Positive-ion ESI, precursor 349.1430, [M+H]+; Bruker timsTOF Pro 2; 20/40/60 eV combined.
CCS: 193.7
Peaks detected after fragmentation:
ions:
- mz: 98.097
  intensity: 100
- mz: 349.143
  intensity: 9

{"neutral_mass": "348.1353", "precursor_ion": "C17H22ClN4O2+", "fragments": "98.097 C6H12N+", "formula": "C17H21ClN4O2", "rdbe": "9", "groups": "amide; secondary amine; benzene ring; piperidine; aryl chloride", "smiles": "N1CCC(C)CC1C(=O)NC(C)c1noc(-c2ccc(Cl)cc2)n1"}
